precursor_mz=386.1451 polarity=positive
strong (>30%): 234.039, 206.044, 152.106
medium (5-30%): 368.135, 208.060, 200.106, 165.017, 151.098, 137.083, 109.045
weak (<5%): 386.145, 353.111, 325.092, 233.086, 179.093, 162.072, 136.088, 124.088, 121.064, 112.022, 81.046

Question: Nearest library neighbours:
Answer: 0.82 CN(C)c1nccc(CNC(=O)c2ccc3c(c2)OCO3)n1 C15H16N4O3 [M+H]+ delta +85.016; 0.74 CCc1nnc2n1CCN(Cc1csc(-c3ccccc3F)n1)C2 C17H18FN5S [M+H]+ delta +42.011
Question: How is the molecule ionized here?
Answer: [M+H]+
Question: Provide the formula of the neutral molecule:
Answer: C19H20FN5OS
Question: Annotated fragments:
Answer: 368.135 C19H19FN5S+; 234.039 C12H9FNOS+; 208.060 C11H11FNS+; 206.044 C11H9FNS+; 179.093 C8H11N4O+; 151.098 C7H11N4+; 112.022 C5H6NS+; 109.045 C7H6F+
Question: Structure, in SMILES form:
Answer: Cc1nc(Cc2ccc(F)cc2)sc1C(=O)NCc1ccnc(N(C)C)n1
Question: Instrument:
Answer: Bruker timsTOF Pro 2
Question: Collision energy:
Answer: 40 eV
Question: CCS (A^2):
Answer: 202.7
